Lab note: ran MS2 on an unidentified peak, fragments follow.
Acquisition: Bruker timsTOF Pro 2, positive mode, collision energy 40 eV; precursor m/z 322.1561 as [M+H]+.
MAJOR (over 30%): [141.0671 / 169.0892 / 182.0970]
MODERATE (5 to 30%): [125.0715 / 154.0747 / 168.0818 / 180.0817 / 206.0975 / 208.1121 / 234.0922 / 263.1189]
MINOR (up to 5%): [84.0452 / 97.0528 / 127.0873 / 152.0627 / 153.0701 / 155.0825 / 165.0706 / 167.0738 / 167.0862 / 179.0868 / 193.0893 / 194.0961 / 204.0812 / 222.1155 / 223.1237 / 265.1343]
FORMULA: C19H19N3O2
SMILES: Cn1c(CNc2ccc(-c3ccccc3)cc2)cc(=O)n(C)c1=O
